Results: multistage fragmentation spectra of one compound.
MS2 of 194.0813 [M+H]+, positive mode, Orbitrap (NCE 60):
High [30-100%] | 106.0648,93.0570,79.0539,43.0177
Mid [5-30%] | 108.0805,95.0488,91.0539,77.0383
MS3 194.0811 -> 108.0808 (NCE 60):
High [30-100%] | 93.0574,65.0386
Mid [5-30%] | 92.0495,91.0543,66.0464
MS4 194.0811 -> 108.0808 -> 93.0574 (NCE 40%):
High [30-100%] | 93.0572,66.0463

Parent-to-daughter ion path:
C10H12NO3+ -(C3H2O3)-> C7H10N+ -(CH3)-> C6H7N+
Formula	C10H11NO3
Smiles	c1(C)ccc(NC(C)=O)cc1C(=O)O
Name	5-acetamido-2-methylbenzoic acid
